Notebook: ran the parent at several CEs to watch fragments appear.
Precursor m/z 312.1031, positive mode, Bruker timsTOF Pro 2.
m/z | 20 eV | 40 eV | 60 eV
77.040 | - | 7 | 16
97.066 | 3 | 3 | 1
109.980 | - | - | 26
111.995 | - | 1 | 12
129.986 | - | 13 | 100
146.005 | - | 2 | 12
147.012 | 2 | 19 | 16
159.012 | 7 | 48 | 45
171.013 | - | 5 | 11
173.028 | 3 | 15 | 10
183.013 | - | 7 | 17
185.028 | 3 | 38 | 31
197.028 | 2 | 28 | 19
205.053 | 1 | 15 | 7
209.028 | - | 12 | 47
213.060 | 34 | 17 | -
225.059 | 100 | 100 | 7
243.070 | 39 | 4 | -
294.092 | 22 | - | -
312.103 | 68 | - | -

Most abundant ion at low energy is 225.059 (C11H11ClFN2+); at high energy it is 129.986 (C5H2ClFN+).
adduct	[M+H]+
formula	C13H15ClFN5O
smiles	OC1(Cn2ccnn2)CCCN(c2ncc(Cl)cc2F)C1
